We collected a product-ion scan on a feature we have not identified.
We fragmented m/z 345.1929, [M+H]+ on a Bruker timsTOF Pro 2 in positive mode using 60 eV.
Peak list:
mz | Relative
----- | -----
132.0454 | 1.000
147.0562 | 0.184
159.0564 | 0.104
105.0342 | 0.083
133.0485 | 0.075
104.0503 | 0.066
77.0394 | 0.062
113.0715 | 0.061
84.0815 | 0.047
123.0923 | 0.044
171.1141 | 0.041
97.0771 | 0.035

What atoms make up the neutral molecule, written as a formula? C18H24N4O3. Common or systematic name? 1-{3-[4-(2-hydroxypropyl)piperazin-1-yl]-3-oxopropyl}-1,4-dihydrocinnolin-4-one. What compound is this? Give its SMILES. CC(O)CN1CCN(C(=O)CCn2ncc(=O)c3ccccc32)CC1.
